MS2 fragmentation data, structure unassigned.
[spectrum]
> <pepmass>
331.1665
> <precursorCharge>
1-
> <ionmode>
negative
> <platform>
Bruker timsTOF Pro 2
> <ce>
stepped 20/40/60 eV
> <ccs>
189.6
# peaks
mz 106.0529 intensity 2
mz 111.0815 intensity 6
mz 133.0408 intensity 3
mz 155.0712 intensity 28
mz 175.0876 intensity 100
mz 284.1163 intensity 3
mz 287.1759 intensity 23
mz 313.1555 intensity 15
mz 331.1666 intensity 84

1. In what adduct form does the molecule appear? [M-H]-
2. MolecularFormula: C18H24N2O4
3. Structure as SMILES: CCC(CC)(CC(=O)Nc1ccc(N2CCCC2=O)cc1)C(=O)O
